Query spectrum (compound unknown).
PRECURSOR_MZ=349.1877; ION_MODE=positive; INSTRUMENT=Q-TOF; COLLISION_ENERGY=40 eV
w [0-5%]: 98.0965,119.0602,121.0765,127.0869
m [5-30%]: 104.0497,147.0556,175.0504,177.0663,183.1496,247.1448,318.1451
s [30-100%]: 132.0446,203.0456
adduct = [M+H]+
formula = C17H24N4O4
smiles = c1(C(=O)N2CCC(CO)CC2)cccc(NCC(=O)NC(=O)NC)c1
